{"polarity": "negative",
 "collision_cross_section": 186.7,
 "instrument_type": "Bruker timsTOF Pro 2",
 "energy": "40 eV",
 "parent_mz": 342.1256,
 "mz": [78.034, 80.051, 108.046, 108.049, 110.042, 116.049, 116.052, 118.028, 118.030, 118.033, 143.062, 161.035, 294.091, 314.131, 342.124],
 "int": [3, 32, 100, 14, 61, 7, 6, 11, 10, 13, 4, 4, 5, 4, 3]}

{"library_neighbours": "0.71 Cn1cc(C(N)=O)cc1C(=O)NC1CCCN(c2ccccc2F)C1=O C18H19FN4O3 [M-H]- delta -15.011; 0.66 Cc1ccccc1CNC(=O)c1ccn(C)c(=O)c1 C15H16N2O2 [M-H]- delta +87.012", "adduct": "[M-H]-", "formula": "C18H18FN3O3", "fragments": "294.091 C16H12N3O3-, 118.030 C7H4NO-, 116.049 C8H6N-, 110.042 C6H5FN-, 108.046 C6H6NO-", "groups": "amide; lactam; benzene ring; pyridine; aryl fluoride", "smiles": "Cn1ccc(C(=O)NC2CCCN(c3ccccc3F)C2=O)cc1=O"}
